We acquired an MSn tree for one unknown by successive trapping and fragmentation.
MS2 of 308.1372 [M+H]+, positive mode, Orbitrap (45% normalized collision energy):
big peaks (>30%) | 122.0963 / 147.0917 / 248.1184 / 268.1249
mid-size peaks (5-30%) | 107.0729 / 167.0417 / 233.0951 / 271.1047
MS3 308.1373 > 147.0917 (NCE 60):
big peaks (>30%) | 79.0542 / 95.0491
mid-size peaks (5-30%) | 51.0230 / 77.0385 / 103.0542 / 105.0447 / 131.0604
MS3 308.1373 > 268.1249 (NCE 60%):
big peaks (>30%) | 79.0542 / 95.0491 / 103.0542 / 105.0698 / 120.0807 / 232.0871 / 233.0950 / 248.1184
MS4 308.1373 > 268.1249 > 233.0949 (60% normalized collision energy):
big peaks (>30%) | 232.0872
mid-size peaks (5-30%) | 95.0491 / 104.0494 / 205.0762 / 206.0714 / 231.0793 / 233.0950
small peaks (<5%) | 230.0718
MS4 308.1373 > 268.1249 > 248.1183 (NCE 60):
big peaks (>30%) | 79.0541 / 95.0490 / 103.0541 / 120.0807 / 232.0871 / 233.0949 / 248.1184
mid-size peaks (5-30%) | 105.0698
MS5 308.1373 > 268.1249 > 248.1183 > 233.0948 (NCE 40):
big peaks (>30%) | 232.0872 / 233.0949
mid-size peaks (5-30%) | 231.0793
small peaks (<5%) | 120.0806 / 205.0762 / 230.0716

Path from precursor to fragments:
C16H17F3N3+ -(C7H6F3N)-> C9H11N2+
C16H17F3N3+ -(F2H2)-> C16H15FN3+ -(CH4F)-> C15H11N3+
C16H17F3N3+ -(F2H2)-> C16H15FN3+ -(FH)-> C16H14N3+ -(CH3)-> C15H11N3+
Elemental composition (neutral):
C16H16F3N3
Identity:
1A-116
What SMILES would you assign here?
Cc1cc(C)cc(NC(N)=Nc2ccccc2C(F)(F)F)c1
